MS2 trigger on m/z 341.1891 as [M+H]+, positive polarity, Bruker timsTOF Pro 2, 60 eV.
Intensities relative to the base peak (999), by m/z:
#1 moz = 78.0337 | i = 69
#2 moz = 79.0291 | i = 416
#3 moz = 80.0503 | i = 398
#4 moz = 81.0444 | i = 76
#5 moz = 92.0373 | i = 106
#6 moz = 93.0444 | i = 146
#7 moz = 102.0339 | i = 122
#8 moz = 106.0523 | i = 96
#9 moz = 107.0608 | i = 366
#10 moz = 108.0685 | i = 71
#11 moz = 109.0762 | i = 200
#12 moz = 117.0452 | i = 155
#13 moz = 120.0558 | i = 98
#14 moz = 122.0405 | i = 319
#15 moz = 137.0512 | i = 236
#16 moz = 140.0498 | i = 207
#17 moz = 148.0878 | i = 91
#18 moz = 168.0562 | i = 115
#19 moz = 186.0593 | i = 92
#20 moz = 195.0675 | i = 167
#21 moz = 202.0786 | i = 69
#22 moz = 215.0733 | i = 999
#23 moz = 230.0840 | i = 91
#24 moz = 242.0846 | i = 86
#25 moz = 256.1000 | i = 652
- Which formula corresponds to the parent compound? C18H21FN6
- Structure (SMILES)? CC(C)N1CCN(c2ccc3nnc(-c4ccccc4F)n3n2)CC1
